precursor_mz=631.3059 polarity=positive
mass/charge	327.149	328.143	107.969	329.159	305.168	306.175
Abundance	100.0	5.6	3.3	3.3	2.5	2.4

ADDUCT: [2M+Na]+
NEUTRAL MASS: 304.1587
FORMULA: C17H21FN2O2
INSTRUMENT: Bruker timsTOF Pro 2
COLLISION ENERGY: 40 eV
CCS: 248.7
